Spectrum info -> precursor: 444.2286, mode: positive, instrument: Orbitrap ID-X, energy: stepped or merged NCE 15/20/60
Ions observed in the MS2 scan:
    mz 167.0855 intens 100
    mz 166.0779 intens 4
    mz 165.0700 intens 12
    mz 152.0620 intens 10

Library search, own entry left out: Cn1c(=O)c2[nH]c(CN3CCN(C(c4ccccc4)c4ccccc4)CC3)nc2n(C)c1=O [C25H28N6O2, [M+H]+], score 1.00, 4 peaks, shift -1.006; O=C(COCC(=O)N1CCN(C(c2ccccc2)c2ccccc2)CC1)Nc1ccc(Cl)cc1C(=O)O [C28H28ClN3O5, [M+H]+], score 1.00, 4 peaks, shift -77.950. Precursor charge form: [M+H]+. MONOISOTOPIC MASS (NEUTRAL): 443.2209. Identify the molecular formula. C27H29N3O3. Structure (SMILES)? CCOc1ccc(N2CC(CNC(=O)NC(c3ccccc3)c3ccccc3)CC2=O)cc1.
